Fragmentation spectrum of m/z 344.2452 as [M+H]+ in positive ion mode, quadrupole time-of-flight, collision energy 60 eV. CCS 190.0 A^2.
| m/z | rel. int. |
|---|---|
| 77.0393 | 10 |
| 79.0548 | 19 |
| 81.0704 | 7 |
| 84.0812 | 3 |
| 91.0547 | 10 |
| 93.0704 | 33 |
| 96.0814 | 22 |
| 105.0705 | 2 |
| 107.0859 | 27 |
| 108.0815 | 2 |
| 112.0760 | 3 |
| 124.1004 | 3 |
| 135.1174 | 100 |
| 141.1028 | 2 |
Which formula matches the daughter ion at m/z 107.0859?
C8H11+
Precursor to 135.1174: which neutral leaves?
C9H15N5O
Elemental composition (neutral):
C19H29N5O
Structural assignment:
O=C(CN1CCCC1Cn1ccnn1)NC1C2CC3CC(C2)CC1C3
